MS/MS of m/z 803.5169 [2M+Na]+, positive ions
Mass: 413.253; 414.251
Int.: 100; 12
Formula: C21H34N4O3
Instrument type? Bruker timsTOF Pro 2
Collision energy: 40 eV
Collision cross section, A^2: 270.8
